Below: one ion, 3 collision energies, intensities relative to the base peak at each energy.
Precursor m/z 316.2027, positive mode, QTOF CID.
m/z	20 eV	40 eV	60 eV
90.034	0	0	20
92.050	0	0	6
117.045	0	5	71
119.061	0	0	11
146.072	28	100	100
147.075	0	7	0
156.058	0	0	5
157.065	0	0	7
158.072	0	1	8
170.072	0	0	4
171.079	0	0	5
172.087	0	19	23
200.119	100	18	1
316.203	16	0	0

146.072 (C8H8N3+) becomes the base peak at high energy, while 200.119 (C12H14N3+) holds that role at low energy.
ADDUCT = [M+H]+
FRAGMENTS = 200.119 C12H14N3+; 172.087 C10H10N3+; 146.072 C8H8N3+; 119.061 C7H7N2+; 117.045 C7H5N2+; 90.034 C6H4N+
FORMULA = C18H25N3O2
SMILES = Cc1ccc(N2CCC(OCC3CCCCO3)CC2)nc1C#N
